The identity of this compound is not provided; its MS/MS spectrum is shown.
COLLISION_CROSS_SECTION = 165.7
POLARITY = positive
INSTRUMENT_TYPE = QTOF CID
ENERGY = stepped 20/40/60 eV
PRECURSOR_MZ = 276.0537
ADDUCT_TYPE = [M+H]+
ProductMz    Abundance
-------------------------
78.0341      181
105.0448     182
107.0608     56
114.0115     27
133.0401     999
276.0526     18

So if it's [M+H]+, the molecule itself is 276.0537 - 1.0073 = 275.0464 Da.
Exam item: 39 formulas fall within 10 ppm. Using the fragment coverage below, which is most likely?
C8H7F2N5O4 -0.7 ppm, 100%
C13H10ClN3O2 +1.0 ppm, 100%
C8H11Cl2N7 +4.1 ppm, 100%
NOTE: C13H10ClN3O2 and C8H11Cl2N7 tie on coverage -> reporting C13H10ClN3O2 (+1.0 ppm, RDBE 10)
Annotated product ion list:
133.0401 C7H5N2O+, loss of C6H6ClNO
107.0608 C6H7N2+, loss of C7H4ClNO2
105.0448 C6H5N2+, loss of C7H6ClNO2
78.0341 C5H4N+, loss of C8H7ClN2O2
Final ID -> Cn1cc(C#N)cc1C(=O)Nc1ccc(Cl)cc1O | C13H10ClN3O2
